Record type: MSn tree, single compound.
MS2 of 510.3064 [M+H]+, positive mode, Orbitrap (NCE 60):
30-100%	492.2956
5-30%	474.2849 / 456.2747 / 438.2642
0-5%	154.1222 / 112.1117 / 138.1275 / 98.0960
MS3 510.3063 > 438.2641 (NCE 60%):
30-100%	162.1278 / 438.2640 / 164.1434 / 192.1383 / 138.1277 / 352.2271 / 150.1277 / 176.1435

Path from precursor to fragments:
C27H44NO8+ -(H8O4)-> C27H36NO4+
Give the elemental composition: C27H43NO8
Candidate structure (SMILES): CC1CCC2N(C1)CC1C(C(O)C(O)C3(O)C1CC14OC5(O)C(O)CCC1(C)C5CC(O)C34)C2(C)O
Record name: Germine
